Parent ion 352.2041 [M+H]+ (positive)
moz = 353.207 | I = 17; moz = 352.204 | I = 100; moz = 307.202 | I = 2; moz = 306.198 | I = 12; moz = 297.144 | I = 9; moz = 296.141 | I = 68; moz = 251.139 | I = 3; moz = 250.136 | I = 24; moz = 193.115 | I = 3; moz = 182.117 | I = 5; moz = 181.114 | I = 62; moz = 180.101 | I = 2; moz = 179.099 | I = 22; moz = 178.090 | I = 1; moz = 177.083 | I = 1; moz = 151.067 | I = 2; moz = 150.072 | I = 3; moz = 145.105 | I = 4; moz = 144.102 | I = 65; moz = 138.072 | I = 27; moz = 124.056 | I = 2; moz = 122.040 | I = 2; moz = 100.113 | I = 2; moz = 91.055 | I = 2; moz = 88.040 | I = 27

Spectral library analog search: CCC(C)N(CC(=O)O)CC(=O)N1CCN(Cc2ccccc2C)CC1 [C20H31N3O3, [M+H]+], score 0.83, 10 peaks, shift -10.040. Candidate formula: C18H26FN3O3. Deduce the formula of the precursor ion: C18H27FN3O3+. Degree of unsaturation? 7. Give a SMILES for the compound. CCC(C)N(CC(=O)O)CC(=O)N1CCN(c2ccccc2F)CC1. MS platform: Bruker timsTOF Pro 2. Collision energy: stepped 20/40/60 eV. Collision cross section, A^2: 187.9.
